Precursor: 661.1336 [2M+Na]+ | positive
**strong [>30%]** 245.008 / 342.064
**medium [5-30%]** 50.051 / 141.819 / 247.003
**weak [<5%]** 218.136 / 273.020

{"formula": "C15H14ClN3O3", "instrument": "Bruker timsTOF Pro 2", "collision_energy": "60 eV", "ccs": "238.6"}
